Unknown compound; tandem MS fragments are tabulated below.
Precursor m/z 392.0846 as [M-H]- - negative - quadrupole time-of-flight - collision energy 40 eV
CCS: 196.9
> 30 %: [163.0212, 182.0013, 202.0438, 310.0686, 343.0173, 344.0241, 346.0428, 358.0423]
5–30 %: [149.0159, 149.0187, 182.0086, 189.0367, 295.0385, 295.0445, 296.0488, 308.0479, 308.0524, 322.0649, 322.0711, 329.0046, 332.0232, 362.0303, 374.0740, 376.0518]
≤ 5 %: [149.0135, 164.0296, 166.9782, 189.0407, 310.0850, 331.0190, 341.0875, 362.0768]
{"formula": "C18H20ClN3O3S", "smiles": "c1(NCc2cc(Cl)c(OC)c(OC)c2)cc(-c2cccs2)nn1CCO"}
